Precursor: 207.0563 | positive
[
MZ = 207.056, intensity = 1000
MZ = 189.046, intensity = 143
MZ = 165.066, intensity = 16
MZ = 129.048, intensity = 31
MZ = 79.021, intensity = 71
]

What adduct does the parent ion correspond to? [M+H]+. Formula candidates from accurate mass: C10H7FN2O2 (-0.6 ppm), C11H11O2P (-3.1 ppm), C5H8ClFN6 (+3.5 ppm); 6 CHNOPSFCl formulas within 5 ppm. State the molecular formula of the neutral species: C10H7FN2O2. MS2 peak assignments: 189.046 C10H6FN2O+. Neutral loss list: H2O (water) to 189.046. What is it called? 1-(3-fluorophenyl)-1H-pyrazole-3-carboxylic acid. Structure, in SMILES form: O=C(O)c1ccn(-c2cccc(F)c2)n1. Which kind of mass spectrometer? Orbitrap ID-X. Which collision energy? NCE 20%.
